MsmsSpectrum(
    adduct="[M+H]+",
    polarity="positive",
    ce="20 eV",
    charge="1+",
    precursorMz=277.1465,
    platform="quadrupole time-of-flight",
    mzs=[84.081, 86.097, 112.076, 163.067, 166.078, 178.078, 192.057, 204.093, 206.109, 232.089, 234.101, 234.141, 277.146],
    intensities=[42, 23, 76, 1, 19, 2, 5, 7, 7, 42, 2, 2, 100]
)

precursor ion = C14H18FN4O+
neutral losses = C2H7N (dimethylamine or ethylamine) to 232.089
formula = C14H17FN4O
groups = amide, tertiary amine, benzene ring, imidazole, aryl fluoride
smiles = CN(C)C1(C(=O)Nc2nc3cc(F)ccc3n2C)CC1
